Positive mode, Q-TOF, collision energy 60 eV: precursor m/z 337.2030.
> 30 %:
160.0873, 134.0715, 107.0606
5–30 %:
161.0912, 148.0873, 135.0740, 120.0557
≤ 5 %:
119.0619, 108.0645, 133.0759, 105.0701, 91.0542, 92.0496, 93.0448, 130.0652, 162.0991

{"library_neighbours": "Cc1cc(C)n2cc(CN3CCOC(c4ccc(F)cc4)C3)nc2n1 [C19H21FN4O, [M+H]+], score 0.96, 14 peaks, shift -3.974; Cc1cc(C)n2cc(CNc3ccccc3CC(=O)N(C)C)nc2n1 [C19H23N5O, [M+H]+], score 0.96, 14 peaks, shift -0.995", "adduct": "[M+H]+", "candidate_formulas": "C20H24N4O (+2.1 ppm), C10H22F2N10O (+3.3 ppm), C16H32O5S (-3.9 ppm), C17H28N4OS (-7.9 ppm); 25 CHNOPSFCl formulas within 10 ppm", "formula": "C20H24N4O", "groups": "tertiary amine, benzene ring, morpholine, imidazole, pyrimidine", "smiles": "Cc1cc(C)n2cc(CN3CC(C)OC(c4ccccc4)C3)nc2n1"}
